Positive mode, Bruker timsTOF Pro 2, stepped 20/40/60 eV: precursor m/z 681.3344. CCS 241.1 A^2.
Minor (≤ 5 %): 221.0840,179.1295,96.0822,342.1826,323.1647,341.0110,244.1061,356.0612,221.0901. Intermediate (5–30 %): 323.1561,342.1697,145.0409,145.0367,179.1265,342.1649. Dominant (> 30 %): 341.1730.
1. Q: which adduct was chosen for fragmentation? [2M+H]+
2. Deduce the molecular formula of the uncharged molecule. C17H20N6O2
3. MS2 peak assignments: 341.1730 C17H21N6O2+; 179.1295 C9H15N4+; 145.0409 C8H5N2O+
4. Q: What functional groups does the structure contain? amide, alcohol, benzene ring, piperidine, pyrazole
5. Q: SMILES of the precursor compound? c12cccc(C(=O)N3CCCC(O)(Cc4nncn4C)C3)c1[nH]nc2
6. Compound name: 1-(1H-indazole-7-carbonyl)-3-[(4-methyl-4H-1,2,4-triazol-3-yl)methyl]piperidin-3-ol
